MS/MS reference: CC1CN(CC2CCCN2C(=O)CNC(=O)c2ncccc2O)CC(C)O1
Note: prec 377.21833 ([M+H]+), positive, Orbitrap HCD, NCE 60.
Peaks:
pk 56.04924 102 = C3H6N+
pk 84.08045 1000 = C5H10N+
pk 96.04405 124 = C5H6NO+
pk 96.08045 174 = C6H10N+
pk 112.03905 118 = C5H6NO2+
pk 112.07543 779 = C6H10NO+
pk 140.03408 592
pk 141.10207 601 = C7H13N2O+
pk 151.05005 651 = C7H7N2O2+
pk 167.08150 360 = C8H11N2O2+
pk 244.10865 125 = C13H14N3O2+
pk 262.11922 298 = C13H16N3O3+
